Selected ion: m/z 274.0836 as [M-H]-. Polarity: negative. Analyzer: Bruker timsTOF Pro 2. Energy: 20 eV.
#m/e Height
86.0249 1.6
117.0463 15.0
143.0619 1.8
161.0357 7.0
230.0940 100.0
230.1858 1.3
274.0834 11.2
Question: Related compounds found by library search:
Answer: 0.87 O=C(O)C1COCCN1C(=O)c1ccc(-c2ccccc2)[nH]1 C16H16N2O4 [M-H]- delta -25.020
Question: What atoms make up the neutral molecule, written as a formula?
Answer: C13H13N3O4
Question: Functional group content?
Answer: carboxylic acid; amide; benzene ring; morpholine; pyrazole
Question: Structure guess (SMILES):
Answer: O=C(O)C1COCCN1C(=O)c1n[nH]c2ccccc12
